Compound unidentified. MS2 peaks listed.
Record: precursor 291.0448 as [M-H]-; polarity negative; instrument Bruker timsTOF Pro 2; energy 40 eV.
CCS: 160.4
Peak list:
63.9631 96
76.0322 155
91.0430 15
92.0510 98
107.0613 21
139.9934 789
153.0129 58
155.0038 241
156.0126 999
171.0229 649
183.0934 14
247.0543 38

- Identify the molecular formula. C13H12N2O4S
- Tentative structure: O=C(O)c1ccc(S(=O)(=O)NCc2ccccn2)cc1
